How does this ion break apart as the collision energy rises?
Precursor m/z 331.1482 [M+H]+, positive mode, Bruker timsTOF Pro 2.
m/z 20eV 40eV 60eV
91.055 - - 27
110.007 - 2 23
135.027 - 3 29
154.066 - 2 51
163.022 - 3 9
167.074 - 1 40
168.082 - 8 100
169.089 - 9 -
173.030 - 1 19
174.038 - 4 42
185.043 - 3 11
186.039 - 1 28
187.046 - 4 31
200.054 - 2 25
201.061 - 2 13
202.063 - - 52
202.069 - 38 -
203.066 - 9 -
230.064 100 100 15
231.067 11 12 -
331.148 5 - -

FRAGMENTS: 230.064 C13H12NOS+, 202.069 C12H12NS+, 201.061 C12H11NS+, 200.054 C12H10NS+, 187.046 C11H9NS+, 186.039 C11H8NS+, 185.043 C12H9S+, 174.038 C10H8NS+
FORMULA: C18H22N2O2S
SMILES: O=C(c1c(-n2cccc2)sc2c1CCCC2)N1CCC(O)CC1
